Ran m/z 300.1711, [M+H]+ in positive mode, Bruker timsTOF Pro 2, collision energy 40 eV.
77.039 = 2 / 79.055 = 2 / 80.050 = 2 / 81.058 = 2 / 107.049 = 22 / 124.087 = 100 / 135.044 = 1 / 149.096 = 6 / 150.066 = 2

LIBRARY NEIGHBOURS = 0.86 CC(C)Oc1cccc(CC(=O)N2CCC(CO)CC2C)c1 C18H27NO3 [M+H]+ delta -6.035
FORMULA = C17H21N3O2
GROUPS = amide; benzene ring
SMILES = Cc1cc(NC(=O)Cc2cccc(OC(C)C)c2)nnc1C
NAME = N-(5,6-dimethylpyridazin-3-yl)-2-[3-(propan-2-yloxy)phenyl]acetamide
